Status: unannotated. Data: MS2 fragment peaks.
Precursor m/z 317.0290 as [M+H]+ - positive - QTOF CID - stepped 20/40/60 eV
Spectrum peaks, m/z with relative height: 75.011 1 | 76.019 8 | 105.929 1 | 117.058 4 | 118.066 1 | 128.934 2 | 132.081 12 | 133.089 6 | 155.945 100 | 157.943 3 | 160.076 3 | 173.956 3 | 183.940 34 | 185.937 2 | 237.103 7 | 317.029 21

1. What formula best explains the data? C15H13BrN2O
2. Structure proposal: Cc1ccc2c(c1)N(C(=O)c1ncccc1Br)CC2
3. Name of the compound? 1-(3-bromopyridine-2-carbonyl)-6-methyl-2,3-dihydro-1H-indole
